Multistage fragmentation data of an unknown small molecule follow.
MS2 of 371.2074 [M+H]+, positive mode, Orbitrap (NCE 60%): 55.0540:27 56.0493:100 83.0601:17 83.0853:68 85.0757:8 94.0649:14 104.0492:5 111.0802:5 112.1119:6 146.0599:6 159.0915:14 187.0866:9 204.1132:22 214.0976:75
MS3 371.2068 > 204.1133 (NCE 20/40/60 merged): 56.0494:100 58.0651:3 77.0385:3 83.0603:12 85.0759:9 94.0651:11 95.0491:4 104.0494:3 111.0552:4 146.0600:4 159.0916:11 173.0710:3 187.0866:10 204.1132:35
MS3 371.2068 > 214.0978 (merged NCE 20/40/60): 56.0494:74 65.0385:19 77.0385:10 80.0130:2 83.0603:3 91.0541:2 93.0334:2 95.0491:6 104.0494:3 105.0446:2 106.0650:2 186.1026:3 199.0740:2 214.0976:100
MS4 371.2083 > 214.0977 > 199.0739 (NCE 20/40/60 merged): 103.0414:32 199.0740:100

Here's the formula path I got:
C20H27N4O3+ -(C9H13NO2)-> C11H14N3O+
C20H27N4O3+ -(C8H15NO2)-> C12H12N3O+ -(CH3)-> C11H9N3O+
FORMULA	C20H26N4O3
SMILES	c1ccccc1-n1c(=O)c(NC(=O)CNC(=O)C2CCCCC2)c(C)n1C
